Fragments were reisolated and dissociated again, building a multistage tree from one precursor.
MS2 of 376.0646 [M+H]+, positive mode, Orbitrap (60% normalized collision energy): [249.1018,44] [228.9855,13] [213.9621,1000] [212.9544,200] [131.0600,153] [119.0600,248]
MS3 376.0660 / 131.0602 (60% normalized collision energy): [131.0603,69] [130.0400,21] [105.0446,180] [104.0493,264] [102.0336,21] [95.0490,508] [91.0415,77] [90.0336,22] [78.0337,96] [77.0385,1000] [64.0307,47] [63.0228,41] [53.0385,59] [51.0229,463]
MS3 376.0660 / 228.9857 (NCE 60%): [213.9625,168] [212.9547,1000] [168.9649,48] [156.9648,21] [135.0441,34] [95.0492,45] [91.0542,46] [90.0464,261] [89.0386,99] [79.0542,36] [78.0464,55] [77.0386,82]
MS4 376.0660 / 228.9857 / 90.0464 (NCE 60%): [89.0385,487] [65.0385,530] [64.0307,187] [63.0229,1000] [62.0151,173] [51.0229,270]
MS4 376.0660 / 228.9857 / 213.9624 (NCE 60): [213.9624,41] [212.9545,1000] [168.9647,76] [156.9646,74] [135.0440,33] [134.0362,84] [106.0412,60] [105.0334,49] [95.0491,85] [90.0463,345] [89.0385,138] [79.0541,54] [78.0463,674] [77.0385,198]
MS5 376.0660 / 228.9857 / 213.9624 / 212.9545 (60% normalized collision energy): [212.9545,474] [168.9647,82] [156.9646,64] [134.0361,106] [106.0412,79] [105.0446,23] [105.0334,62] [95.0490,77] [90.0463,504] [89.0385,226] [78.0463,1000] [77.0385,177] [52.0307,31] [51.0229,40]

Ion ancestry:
C17H19BrN3O2+, minus C9H12BrNO2 gives C8H7N2+
C17H19BrN3O2+, minus C8H9N3 gives C9H10BrO2+, minus C2H4BrO2 gives C7H6+
C17H19BrN3O2+, minus C8H9N3 gives C9H10BrO2+, minus CH3 gives C8H7BrO2+, minus H gives C8H6BrO2+
FORMULA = C17H18BrN3O2
SMILES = COc1cc(Br)cc(CNCc2nc3ccccc3[nH]2)c1OC
